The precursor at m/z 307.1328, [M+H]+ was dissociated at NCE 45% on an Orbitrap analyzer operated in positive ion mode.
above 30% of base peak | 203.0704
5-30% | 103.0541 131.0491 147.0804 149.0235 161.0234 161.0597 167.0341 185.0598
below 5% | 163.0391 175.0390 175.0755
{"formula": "C20H18O3", "class": "Phenylpropanoids and polyketides > Linear 1,3-diarylpropanoids > Chalcones and dihydrochalcones", "smiles": "CC1(C)C=Cc2c(ccc(C(=O)C=Cc3ccccc3)c2O)O1", "name": "lonchocarpin"}
